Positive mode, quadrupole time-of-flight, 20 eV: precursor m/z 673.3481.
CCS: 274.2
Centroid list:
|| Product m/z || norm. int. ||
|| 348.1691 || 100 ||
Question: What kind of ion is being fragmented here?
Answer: [2M+Na]+
Question: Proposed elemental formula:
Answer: C19H23N3O2
